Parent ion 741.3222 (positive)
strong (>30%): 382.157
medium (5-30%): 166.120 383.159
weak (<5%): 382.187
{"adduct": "[2M+Na]+", "formula": "C19H25N3O2S", "fragments": "166.120 C8H17NNaO+", "smiles": "CCOCC1CCCN(C(=O)Nc2ncc(Cc3ccccc3)s2)C1", "instrument": "Bruker timsTOF Pro 2", "collision_energy": "40 eV", "ccs": "273.6"}
